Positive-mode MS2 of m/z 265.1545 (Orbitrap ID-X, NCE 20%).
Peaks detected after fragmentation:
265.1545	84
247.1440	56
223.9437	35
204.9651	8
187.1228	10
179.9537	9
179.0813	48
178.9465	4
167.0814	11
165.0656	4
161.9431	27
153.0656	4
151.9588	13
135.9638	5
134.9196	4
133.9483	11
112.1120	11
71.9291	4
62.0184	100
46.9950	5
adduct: [M+H]+
fragments: 247.1440 C14H19N2O2+; 187.1228 C12H15N2+; 179.0813 C9H11N2O2+; 167.0814 C8H11N2O2+; 112.1120 C7H14N+
neutral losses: H2O (water) to 247.1440
formula: C14H20N2O3
rdbe: 6
groups: ester, alcohol, methoxy, pyridine
smiles: COC(=O)c1cccc(N(C)CC2CCCC2O)n1
